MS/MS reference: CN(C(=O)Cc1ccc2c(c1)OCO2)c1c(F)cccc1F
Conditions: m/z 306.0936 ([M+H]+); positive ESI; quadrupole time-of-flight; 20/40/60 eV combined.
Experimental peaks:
77.039   143 | 79.054   43 | 95.030   62 | 105.034   61 | 129.039   71 | 135.045   1000 | 142.047   189 | 144.062   305 | 155.018   23 | 170.042   72 | 306.094   325
CCS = 164.2
